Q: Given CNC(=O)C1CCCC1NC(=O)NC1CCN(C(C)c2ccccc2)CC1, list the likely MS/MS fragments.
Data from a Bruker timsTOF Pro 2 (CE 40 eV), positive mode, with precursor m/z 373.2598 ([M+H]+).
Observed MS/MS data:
105.070:100[C8H9+] 127.087:35[C6H11N2O+] 143.118:13[C7H15N2O+] 84.081:10[C5H10N+] 112.076:8[C6H10NO+] 231.150:5[C14H19N2O+] 169.097:3[C8H13N2O2+] 126.092:3[C7H12NO+]
CCS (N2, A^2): 195.0
